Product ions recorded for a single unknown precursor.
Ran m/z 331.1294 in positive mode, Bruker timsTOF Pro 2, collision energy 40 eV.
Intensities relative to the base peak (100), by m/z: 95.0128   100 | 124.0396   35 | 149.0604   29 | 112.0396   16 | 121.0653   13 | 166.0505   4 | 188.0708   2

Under [M+H]+, neutral M equals 331.1294 - 1.0073 = 330.1221 Da.
My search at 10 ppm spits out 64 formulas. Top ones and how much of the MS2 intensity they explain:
C10H18N8O3S -0.4 ppm, 100%
C17H18N2O5 +1.7 ppm, 100%
C12H19ClN6O3 +4.3 ppm, 100%
C11H19N6O4P +4.8 ppm, 100%
C10H15FN8O4 +6.3 ppm, 100%
Parsimony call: C17H18N2O5 (+1.7 ppm, RDBE 10) beats C10H18N8O3S, which covers the fragments equally but needs more heteroatom kinds.
Taking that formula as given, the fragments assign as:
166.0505 C8H8NO3+, loss of C9H11NO2
149.0604 C9H9O2+, loss of C8H10N2O3
124.0396 C6H6NO2+, loss of C11H13NO3
121.0653 C8H9O+, loss of C9H10N2O4
112.0396 C5H6NO2+, loss of C12H13NO3
95.0128 C5H3O2+, loss of C12H16N2O3
Suggested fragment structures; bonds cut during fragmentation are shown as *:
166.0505 *C(=O)CCNC(=O)c1ccco1
149.0604 *Cc1ccc(C(=O)OC)cc1
124.0396 *CNC(=O)c1ccco1
121.0653 *Cc1ccc(C(*)=O)cc1
The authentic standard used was methyl 4-({3-[(furan-2-yl)formamido]propanamido}methyl)benzoate, C17H18N2O5, SMILES C(=O)(OC)c1ccc(CNC(=O)CCNC(=O)c2ccco2)cc1.
